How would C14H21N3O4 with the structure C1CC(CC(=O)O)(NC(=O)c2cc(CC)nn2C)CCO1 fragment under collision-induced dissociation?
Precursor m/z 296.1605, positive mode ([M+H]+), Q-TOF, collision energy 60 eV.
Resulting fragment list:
m/z 83.060=100 <C4H7N2+>;111.092=67 <C6H11N2+>;137.072=21 <C7H9N2O+>;96.068=17 <C5H8N2+>;95.061=12 <C5H7N2+>;81.045=10 <C4H5N2+>;122.072=8 <C6H8N3+>;154.099=5 <C7H12N3O+>;109.076=3 <C6H9N2+>;124.052=3 <C5H6N3O+>;94.041=3 <C4H4N3+>
